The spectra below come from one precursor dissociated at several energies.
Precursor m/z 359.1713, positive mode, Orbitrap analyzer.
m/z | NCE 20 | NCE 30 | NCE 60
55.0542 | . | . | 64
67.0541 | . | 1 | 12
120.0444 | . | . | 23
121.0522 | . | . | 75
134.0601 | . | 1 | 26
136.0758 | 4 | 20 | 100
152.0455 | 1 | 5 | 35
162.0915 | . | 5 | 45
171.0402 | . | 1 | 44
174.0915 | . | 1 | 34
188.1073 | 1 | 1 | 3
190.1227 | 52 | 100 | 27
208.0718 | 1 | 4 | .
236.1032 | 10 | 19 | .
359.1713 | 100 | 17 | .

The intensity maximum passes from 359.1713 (C18H23N4O4+) at low energy to 136.0758 (C8H10NO+) at high energy.
1. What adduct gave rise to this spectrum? [M+H]+
2. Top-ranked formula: C18H22N4O4
3. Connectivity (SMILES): COc1ccccc1N1CCC(NC(=O)c2cn(C)c(=O)[nH]c2=O)CC1
